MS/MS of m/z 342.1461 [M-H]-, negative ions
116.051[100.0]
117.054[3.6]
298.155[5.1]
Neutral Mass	343.1532
Formula	C18H21N3O4
Fragments	298.155 C17H20N3O2-
Neutral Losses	CO2 (carbon dioxide) to 298.155
Name	1-phenyl-3-(2-propylmorpholine-4-carbonyl)-1H-pyrazole-5-carboxylic acid
Smiles	CCCC1CN(C(=O)c2cc(C(=O)O)n(-c3ccccc3)n2)CCO1
Instrument	Bruker timsTOF Pro 2
Collision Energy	20 eV
Ccs	201.2
